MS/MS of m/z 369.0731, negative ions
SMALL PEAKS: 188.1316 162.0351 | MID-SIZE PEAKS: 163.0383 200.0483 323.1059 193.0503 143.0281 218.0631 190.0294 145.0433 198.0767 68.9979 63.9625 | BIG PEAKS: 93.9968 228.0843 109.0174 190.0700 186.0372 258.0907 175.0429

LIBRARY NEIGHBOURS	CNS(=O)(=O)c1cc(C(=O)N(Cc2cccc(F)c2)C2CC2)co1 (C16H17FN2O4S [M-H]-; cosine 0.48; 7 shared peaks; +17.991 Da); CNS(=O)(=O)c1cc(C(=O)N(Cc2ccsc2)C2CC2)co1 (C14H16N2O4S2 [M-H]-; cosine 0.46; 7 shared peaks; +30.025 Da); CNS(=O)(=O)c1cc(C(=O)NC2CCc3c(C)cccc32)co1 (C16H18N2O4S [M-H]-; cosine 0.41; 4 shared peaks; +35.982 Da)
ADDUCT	[M-H]-
FORMULA	C16H16F2N2O4S
FRAGMENTS	93.9968 CH4NO2S-, 63.9625 O2S-
GROUPS	amide; sulfonamide; benzene ring; furan; aryl fluoride
SMILES	CNS(=O)(=O)c1cc(C(=O)N(Cc2ccc(F)cc2F)C2CC2)co1
INSTRUMENT	Bruker timsTOF Pro 2
COLLISION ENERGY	40 eV
CCS	188.4
